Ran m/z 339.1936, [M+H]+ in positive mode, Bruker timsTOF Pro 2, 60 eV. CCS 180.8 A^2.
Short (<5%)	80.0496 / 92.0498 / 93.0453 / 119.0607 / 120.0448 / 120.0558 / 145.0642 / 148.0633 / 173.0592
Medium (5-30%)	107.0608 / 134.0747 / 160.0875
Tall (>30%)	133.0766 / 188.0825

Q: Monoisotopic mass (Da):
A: 338.1855
Q: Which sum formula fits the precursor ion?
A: C18H23N6O+
Q: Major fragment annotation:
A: 188.0825 C10H10N3O+; 160.0875 C9H10N3+; 133.0766 C8H9N2+; 119.0607 C7H7N2+; 107.0608 C6H7N2+; 93.0453 C5H5N2+; 92.0498 C6H6N+
Q: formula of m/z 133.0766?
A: C8H9N2+
Q: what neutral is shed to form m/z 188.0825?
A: C8H13N3
Q: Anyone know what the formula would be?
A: C18H22N6O
Q: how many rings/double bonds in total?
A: 11
Q: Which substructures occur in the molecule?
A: amide, piperidine, pyrazole, pyrimidine
Q: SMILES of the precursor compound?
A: Cc1cc(C)n2nc(C)c(C(=O)N3CCCC(c4ccn[nH]4)C3)c2n1
